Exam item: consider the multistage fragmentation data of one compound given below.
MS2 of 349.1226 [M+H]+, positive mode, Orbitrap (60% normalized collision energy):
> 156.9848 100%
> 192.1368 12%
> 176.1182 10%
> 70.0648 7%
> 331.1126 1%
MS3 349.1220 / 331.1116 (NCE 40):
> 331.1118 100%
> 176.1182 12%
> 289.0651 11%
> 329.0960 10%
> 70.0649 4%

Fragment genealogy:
C17H19ClFN4O+, minus H2O gives C17H17ClFN4+
FORMULA: C17H18ClFN4O
SMILES: n1c(C)cc(CNC(=O)c2ccc(F)cc2Cl)nc1N1CCCC1
